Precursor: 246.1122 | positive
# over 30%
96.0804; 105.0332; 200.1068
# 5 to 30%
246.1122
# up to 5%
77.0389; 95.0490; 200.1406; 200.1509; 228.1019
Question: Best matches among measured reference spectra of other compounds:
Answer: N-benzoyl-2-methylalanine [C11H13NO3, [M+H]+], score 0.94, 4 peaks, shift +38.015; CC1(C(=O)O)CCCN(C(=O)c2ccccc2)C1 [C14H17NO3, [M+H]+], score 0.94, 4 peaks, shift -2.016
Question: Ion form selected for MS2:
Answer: [M+H]+
Question: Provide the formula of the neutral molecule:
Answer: C14H15NO3
Question: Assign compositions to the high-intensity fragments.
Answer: 200.1068 C13H14NO+, 105.0332 C7H5O+, 96.0804 C6H10N+
Question: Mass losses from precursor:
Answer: CH2O2 (formic acid (or H2O + CO)) to 200.1068
Question: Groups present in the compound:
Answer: carboxylic acid; amide; benzene ring; piperidine; pyrrolidine
Question: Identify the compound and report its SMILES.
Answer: O=C(O)C1C2CCC(C2)N1C(=O)c1ccccc1
Question: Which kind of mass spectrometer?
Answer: Orbitrap ID-X
Question: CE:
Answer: 20% (normalized)
